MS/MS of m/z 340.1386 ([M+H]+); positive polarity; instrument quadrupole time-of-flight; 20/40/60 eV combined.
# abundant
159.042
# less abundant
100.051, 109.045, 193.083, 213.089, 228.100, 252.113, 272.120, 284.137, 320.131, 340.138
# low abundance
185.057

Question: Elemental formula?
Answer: C15H16F3N5O
Question: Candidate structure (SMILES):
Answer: O=C(Cn1cnnn1)NCC1(c2cccc(C(F)(F)F)c2)CCC1
